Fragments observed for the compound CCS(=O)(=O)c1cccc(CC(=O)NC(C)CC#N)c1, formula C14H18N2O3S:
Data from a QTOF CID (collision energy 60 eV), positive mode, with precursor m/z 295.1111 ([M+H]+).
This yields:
65.039 5; 68.049 12 C4H6N+; 77.039 3 C6H5+; 78.046 4 C6H6+; 79.055 4 C6H7+; 89.039 47 C7H5+; 90.047 100 C7H6+; 91.054 35 C7H7+; 104.050 5 C7H6N+; 105.057 3 C7H7N+; 107.050 17; 109.011 21 C6H5S+; 118.042 7 C8H6O+; 133.052 2 C8H7NO+; 137.007 4 C7H5OS+; 138.013 2 C7H6OS+; 155.016 25 C7H7O2S+; 183.048 12 C9H11O2S+
Ion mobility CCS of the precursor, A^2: 162.1
